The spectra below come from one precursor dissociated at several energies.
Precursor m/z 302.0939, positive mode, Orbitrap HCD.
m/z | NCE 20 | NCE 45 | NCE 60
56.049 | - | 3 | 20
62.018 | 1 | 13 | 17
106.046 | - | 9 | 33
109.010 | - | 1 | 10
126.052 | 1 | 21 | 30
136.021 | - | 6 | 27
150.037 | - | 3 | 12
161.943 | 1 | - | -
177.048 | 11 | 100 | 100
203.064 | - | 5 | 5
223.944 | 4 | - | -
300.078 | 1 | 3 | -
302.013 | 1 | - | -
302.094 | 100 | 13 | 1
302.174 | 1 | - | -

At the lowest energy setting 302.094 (C13H15F3N3S+) is the base peak; at the highest, 177.048 (C9H9N2S+) is.
How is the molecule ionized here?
[M+H]+
Determine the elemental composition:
C13H14F3N3S
Best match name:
3-[4-(2,2,2-trifluoroethyl)piperazin-1-yl]-1,2-benzothiazole
Structure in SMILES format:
FC(F)(F)CN1CCN(c2nsc3ccccc23)CC1
